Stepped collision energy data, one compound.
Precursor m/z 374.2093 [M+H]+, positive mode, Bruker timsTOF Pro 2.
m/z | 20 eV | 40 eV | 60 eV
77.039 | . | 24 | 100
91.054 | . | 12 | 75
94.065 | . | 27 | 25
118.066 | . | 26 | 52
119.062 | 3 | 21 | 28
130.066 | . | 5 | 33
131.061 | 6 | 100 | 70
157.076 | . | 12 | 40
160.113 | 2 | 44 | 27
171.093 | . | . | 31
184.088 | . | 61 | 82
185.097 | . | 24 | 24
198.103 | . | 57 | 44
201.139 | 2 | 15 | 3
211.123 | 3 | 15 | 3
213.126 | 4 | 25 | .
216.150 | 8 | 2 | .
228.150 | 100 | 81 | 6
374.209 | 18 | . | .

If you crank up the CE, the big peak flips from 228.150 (C14H18N3+) to 77.039 (C6H5+).
Identify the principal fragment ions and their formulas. 228.150 C14H18N3+; 213.126 C13H15N3+; 211.123 C14H15N2+; 201.139 C13H17N2+; 198.103 C12H12N3+; 185.097 C11H11N3+; 184.088 C11H10N3+; 171.093 C11H11N2+. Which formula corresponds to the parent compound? C21H23N7. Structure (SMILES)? c1(NCc2nnnn2-c2ccccc2)cnn(-c2ccccc2C)c1CCC.
